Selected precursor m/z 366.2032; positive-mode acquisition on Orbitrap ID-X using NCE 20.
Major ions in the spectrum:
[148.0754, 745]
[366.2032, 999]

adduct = [M+H]+
formula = C19H23N7O
groups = amide; aniline nitrogen; benzene ring; piperazine; pyrimidine
smiles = Cc1cc(N2CCN(C(=O)c3ccc(N(C)C)cc3)CC2)nc2nncn12
name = N,N-DIMETHYL-4-(4-{5-METHYL-[1,2,4]TRIAZOLO[4,3-A]PYRIMIDIN-7-YL}PIPERAZINE-1-CARBONYL)ANILINE
